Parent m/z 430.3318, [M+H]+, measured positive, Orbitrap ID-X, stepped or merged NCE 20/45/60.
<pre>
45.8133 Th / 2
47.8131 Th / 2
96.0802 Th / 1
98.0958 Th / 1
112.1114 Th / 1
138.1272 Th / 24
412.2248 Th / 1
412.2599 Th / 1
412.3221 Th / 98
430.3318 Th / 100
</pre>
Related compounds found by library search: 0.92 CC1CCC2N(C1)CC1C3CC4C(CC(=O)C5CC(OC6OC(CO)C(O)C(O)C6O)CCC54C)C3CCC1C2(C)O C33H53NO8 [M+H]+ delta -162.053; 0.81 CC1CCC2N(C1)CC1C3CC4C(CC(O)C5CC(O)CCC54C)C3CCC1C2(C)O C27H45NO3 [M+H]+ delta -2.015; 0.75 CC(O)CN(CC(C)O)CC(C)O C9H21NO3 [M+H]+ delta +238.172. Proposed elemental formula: C27H43NO3. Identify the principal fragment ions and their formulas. 412.3221 C27H42NO2+; 138.1272 C9H16N+. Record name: Yubeinine. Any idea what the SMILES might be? CC1CCC2N(C1)CC1C3CC4C(CC(=O)C5CC(O)CCC54C)C3CCC1C2(C)O.
